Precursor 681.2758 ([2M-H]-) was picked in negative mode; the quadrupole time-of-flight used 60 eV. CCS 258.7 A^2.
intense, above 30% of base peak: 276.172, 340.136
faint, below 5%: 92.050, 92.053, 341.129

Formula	C15H23N3O4S
Rdbe	6
Smiles	c1cc(C(=O)NCCN2CCOCC2(C)C)ccc1S(N)(=O)=O
Name	N-[2-(3,3-dimethylmorpholin-4-yl)ethyl]-4-sulfamoylbenzamide
